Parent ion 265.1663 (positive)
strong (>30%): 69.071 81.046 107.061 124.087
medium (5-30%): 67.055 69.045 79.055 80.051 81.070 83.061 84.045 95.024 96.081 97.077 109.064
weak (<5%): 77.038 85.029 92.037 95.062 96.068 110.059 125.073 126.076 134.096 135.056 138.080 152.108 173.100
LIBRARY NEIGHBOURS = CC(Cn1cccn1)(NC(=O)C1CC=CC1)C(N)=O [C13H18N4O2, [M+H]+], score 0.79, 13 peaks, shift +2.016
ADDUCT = [M+H]+
FORMULA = C13H20N4O2
FRAGMENTS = 124.087 C6H10N3+, 107.061 C6H7N2+, 69.071 C5H9+
SMILES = C1CCCC1C(=O)NC(C)(Cn1cccn1)C(N)=O
INSTRUMENT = Bruker timsTOF Pro 2
COLLISION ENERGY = 60 eV
CCS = 160.1
